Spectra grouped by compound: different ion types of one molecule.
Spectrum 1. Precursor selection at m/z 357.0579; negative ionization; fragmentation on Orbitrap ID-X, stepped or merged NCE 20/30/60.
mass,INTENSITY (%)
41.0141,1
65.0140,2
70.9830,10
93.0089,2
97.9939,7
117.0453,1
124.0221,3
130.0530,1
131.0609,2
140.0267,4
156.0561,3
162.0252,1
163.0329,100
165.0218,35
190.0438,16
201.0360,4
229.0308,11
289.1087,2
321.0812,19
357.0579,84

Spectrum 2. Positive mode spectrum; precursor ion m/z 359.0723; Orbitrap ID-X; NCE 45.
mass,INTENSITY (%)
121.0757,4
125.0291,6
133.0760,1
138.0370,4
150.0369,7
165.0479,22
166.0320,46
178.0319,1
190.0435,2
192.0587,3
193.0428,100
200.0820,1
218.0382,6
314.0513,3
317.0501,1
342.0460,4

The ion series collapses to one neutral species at 358.0652 from 357.0579 as [M-H]-, 358.0650 from 359.0723 as [M+H]+.
Which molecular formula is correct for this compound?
C17H15ClN4OS
Fragment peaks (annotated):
from the [M+H]+ precursor, 342.0460 C17H13ClN3OS+; 218.0382 C10H8N3OS+; 192.0587 C9H10N3S+
Inferred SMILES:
Cc1ccnc(Nc2ncc(C(=O)Nc3c(C)cccc3Cl)s2)c1
